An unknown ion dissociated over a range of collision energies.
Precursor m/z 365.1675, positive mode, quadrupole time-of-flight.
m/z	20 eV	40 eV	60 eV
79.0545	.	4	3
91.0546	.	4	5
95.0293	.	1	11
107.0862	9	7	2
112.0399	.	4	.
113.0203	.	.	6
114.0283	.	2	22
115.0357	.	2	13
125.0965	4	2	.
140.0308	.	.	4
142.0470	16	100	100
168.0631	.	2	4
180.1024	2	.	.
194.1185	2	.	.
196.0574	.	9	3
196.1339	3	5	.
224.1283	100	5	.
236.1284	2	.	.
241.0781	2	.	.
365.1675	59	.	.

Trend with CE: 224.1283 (C12H18NO3+) dominant early, 142.0470 (C7H6F2N+) dominant late.
State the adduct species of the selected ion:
[M+H]+
Assign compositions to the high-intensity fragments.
224.1283 C12H18NO3+; 142.0470 C7H6F2N+; 115.0357 C6H5F2+; 114.0283 C6H4F2+; 95.0293 C6H4F+
What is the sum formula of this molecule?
C19H22F2N2O3
Please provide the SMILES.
Fc1cc(F)cc(N2CC(C(=O)N3CC(C4CCOCC4)C3)CC2=O)c1
